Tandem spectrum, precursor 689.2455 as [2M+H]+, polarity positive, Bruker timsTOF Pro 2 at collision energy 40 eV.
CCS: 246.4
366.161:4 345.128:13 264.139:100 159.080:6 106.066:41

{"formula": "C18H20N2O3S", "fragments": "264.139 C18H18NO+; 159.080 C11H11O+; 106.066 C7H8N+", "groups": "amide, sulfonamide, benzene ring", "smiles": "Cc1cccc(C2CC2C(=O)Nc2ccc(CS(N)(=O)=O)cc2)c1", "name": "2-(3-methylphenyl)-N-[4-(sulfamoylmethyl)phenyl]cyclopropane-1-carboxamide"}
